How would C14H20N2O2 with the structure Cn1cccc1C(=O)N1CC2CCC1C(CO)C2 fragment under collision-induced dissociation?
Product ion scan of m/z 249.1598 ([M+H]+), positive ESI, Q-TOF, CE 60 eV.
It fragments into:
```
#1 (77.039, 68)
#2 (78.036, 2)
#3 (79.055, 64)
#4 (80.050, 42)
#5 (81.070, 7)
#6 (82.066, 5)
#7 (91.055, 91)
#8 (93.070, 4)
#9 (94.066, 5)
#10 (103.054, 10)
#11 (105.070, 26)
#12 (107.085, 3)
#13 (108.045, 100)
#14 (123.081, 3)
#15 (130.080, 2)
```
CCS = 154.4
